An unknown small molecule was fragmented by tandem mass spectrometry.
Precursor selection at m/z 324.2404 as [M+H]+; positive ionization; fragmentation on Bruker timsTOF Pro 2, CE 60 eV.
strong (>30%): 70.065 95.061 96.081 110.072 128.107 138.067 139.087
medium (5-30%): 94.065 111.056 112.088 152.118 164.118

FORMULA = C16H29N5O2
GROUPS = methoxy, tertiary amine, urea, pyrrolidine, pyrazole
SMILES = COCCN1CCC(NC(=O)Nc2c(C)nn(C(C)C)c2C)C1
NAME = 1-[3,5-dimethyl-1-(propan-2-yl)-1H-pyrazol-4-yl]-3-[1-(2-methoxyethyl)pyrrolidin-3-yl]urea
